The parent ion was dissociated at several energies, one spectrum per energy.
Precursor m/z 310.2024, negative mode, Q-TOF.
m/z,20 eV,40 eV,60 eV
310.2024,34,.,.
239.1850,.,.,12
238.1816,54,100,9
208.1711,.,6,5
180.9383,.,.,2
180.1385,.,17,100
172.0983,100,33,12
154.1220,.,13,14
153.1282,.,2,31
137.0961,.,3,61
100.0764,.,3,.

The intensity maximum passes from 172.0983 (C8H14NO3-) at low energy to 180.1385 (C11H18NO-) at high energy.
1. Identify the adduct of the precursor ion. [M-H]-
2. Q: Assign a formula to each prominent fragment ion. 238.1816 C14H24NO2-, 180.1385 C11H18NO-, 172.0983 C8H14NO3-, 154.1220 C9H16NO-, 153.1282 C10H17O-, 137.0961 C9H13O-
3. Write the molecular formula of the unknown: C17H29NO4
4. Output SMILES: CC1CCCC(CC(=O)N(CCC(=O)O)C2CCOCC2)C1
